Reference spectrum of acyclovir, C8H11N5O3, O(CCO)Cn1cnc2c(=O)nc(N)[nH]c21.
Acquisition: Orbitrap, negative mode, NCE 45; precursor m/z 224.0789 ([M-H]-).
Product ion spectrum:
  92.0247 : 1000
  119.0356 : 712 [C5H3N4-]
  150.0412 : 599 [C5H4N5O-]
  133.0148 : 471 [C5HN4O-]
  120.0196 : 382 [C5H2N3O-]
  149.0334 : 354 [C5H3N5O-]
  106.0278 : 326 [C4H2N4-]
  162.0412 : 215 [C6H4N5O-]
  41.0140 : 205
  65.0139 : 182
  126.0301 : 154
  66.0091 : 153
  108.0196 : 140
  135.0304 : 121 [C5H3N4O-]
  107.0356 : 117 [C4H3N4-]
  41.9980 : 113 [CNO-]
  182.0559 : 99
  224.0777 : 95 [C8H10N5O3-]
  67.0296 : 90
  65.9979 : 61
